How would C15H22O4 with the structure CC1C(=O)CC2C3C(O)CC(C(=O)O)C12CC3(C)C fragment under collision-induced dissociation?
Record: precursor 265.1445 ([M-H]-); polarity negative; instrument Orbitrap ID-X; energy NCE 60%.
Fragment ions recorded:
41.0029 ... 24
43.0186 ... 23
57.0342 ... 100
83.0498 ... 30
99.0812 ... 52
101.0243 ... 15
107.0499 ... 13
109.0658 ... 15
147.0812 ... 31
163.1126 ... 48
165.1279 ... 23
203.1435 ... 16
